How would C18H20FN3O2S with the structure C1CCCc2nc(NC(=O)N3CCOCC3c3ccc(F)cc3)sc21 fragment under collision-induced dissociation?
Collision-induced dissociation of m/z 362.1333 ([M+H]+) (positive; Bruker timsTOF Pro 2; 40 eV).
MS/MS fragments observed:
[70.029, 0.05] [C3H4NO+] [72.045, 0.05] [C3H6NO+] [155.064, 0.39] [C7H11N2S+] [181.043, 1.00] [C8H9N2OS+] [182.098, 0.03] [C10H13FNO+]
[208.077, 0.07] [C11H11FNO2+] [224.086, 0.25] [C10H14N3OS+]
